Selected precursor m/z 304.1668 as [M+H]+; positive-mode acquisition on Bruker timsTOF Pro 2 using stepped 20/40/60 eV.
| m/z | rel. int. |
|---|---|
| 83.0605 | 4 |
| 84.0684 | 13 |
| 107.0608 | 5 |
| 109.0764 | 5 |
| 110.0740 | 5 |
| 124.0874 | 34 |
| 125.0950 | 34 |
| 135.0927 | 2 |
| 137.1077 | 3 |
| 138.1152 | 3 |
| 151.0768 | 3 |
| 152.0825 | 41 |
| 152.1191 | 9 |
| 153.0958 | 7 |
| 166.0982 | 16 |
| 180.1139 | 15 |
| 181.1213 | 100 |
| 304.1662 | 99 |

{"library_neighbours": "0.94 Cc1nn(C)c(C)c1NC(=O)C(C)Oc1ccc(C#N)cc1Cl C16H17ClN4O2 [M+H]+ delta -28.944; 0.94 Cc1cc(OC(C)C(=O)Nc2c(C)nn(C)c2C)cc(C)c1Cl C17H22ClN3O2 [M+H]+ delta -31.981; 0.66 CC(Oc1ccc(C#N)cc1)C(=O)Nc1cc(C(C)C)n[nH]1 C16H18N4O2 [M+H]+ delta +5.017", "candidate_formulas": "C8H23ClFN7O2 (+3.1 ppm), C16H21N3O3 (+4.1 ppm), C11H22ClN7O (+6.9 ppm); 22 CHNOPSFCl formulas within 10 ppm", "formula": "C16H21N3O3", "rdbe": "8", "smiles": "COc1ccc(OC(C)C(=O)Nc2c(C)nn(C)c2C)cc1"}
